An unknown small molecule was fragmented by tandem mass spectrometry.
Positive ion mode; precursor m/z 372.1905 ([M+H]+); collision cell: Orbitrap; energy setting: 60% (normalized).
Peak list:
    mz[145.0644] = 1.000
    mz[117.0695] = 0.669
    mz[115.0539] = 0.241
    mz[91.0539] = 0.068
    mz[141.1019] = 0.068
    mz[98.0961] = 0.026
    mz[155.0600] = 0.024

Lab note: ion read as [M+H]+, so M = 372.1905 - 1.0073 = 371.1832 Da.
Candidates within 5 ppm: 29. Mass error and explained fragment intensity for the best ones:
C14H26N7O3P -0.7 ppm, 99%
C13H22FN9O3 +0.7 ppm, 99%
C15H26ClN7O2 -1.2 ppm, 99%
C20H25N3O4 -3.5 ppm, 100%
C16H21N9O2 +3.8 ppm, 100%
On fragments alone C20H25N3O4 and C16H21N9O2 are a draw. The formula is C20H25N3O4 (-3.5 ppm, RDBE 10).
Here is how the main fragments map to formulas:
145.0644 C10H9O+, loss of C10H17N3O3
141.1019 C7H13N2O+, loss of C13H13NO3
117.0695 C9H9+, loss of C11H17N3O4
115.0539 C9H7+, loss of C11H19N3O4
91.0539 C7H7+, loss of C13H19N3O4
Compound: CCC1(CC)NC(=O)N(CC(=O)N(C)C(C)c2cc3ccccc3o2)C1=O; Formula: C20H25N3O4
